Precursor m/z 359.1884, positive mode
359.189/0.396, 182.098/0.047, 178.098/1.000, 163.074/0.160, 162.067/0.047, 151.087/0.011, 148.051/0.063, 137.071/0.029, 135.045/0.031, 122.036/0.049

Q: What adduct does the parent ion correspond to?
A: [M+H]+
Q: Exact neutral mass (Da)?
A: 358.1805
Q: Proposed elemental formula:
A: C19H23FN4O2
Q: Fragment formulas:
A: 182.098 C10H13FNO+, 178.098 C9H12N3O+, 148.051 C7H6N3O+
Q: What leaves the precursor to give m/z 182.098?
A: C9H11N3O
Q: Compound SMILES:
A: CC(C)(C)c1ncc(NC(=O)N2CCOC(c3cccc(F)c3)C2)cn1
Q: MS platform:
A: Bruker timsTOF Pro 2
Q: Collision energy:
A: 20/40/60 eV combined
Q: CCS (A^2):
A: 195.3
